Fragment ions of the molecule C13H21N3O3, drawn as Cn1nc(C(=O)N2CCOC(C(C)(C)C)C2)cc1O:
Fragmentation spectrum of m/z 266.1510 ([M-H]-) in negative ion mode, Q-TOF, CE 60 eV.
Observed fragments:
(95.024, 100) "C4H3N2O-"
(122.036, 68) "C5H4N3O-"
(110.048, 35) "C5H6N2O-"
(107.012, 35)
(124.026, 28) "C5H4N2O2-"
(91.029, 21) "C5H3N2-"
(97.040, 19) "C4H5N2O-"
(109.039, 14) "C5H5N2O-"
Ion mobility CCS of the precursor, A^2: 181.2
